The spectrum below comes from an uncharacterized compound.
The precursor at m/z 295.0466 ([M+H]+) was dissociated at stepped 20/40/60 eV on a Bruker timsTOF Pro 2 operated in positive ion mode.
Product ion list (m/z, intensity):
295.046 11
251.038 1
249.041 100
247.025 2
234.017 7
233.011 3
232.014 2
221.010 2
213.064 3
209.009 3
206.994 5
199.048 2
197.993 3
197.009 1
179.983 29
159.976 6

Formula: C11H10ClF3N2O2
Smiles: Clc1cc(C(F)(F)F)cnc1N1CCCC1C(=O)O
Name: 1-[3-chloro-5-(trifluoromethyl)pyridin-2-yl]-pyrrolidine-2-carboxylic acid
